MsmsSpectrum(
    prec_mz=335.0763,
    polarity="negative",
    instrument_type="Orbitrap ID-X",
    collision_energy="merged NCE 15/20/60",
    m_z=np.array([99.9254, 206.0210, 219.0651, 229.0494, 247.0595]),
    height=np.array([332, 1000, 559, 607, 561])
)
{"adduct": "[M-H]-", "neutral_mass": "336.0845", "formula": "C16H16O8", "precursor_ion": "C16H15O8-", "class": "Naphthopyrans / Naphthopyranones", "smiles": "CC1OC(CC(=O)O)CC2(O)C(=O)c3cccc(O)c3C(=O)C12O", "name": "Nanaomycin F"}
